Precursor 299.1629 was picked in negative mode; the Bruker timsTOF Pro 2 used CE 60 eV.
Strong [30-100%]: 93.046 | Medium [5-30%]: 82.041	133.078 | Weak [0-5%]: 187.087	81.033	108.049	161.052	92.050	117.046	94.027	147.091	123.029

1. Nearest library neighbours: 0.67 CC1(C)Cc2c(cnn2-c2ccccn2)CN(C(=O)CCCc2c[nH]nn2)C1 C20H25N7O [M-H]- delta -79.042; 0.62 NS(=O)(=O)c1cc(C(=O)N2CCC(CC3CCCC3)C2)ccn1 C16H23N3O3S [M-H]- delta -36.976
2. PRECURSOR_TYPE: [M-H]-
3. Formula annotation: C15H20N6O
4. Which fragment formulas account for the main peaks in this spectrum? 187.087 C11H11N2O-; 133.078 C8H9N2-; 117.046 C7H5N2-; 93.046 C5H5N2-; 92.050 C6H6N-; 82.041 C3H4N3-; 81.033 C5H5O-
5. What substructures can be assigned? amide; pyridine; pyrrolidine
6. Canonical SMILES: C1C(C)C(C(=O)NCc2ncnn2C)CN1c1ccccn1
7. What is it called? (3S,4S)-4-methyl-N-[(1-methyl-1H-1,2,4-triazol-5-yl)methyl]-1-(pyridin-2-yl)pyrrolidine-3-carboxamide
